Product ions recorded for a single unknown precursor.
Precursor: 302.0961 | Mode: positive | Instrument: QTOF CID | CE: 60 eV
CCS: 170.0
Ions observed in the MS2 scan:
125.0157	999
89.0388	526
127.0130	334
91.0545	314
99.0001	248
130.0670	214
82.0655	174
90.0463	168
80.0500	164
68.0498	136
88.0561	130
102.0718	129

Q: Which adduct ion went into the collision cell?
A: [M+H]+
Q: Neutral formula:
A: C14H17ClFNO3
Q: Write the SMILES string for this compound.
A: c1(OCC(=O)N2CC(F)CC2CO)ccc(Cl)c(C)c1
